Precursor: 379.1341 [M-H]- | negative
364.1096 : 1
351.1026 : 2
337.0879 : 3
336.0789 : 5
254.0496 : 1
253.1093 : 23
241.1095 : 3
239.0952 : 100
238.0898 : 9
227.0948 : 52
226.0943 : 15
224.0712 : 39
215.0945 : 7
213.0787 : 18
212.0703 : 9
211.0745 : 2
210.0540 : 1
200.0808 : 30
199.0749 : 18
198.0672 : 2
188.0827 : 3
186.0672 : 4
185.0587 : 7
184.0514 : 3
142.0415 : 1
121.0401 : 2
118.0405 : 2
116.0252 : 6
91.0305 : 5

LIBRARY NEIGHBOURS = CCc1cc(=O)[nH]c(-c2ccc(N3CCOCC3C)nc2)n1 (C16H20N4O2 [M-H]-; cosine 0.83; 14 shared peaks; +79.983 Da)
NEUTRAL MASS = 380.1404
FORMULA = C21H21ClN4O
FRAGMENTS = 253.1093 C14H13N4O-, 224.0712 C12H8N4O-, 215.0945 C11H11N4O-, 213.0787 C11H9N4O-, 212.0703 C11H8N4O-
GROUPS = benzene ring; pyridine; pyrrolidine; pyrimidine; aryl chloride
NAME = 2-{6-[2-(4-chlorophenyl)pyrrolidin-1-yl]pyridin-3-yl}-6-ethyl-3,4-dihydropyrimidin-4-one
SMILES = CCc1cc(=O)[nH]c(-c2ccc(N3CCCC3c3ccc(Cl)cc3)nc2)n1
INSTRUMENT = Bruker timsTOF Pro 2
COLLISION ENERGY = 60 eV
CCS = 206.9
